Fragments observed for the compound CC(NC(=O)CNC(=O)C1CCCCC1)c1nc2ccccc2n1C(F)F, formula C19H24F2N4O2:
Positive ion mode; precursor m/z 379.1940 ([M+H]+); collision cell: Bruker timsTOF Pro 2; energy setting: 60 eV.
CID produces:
145.0769 | 100
195.0736 | 68 = C10H9F2N2+
169.0582 | 61 = C8H7F2N2+
83.0862 | 44 = C6H11+
119.0612 | 28
92.0500 | 4 = C6H6N+
111.0807 | 3 = C7H11O+
175.0666 | 3 = C10H8FN2+
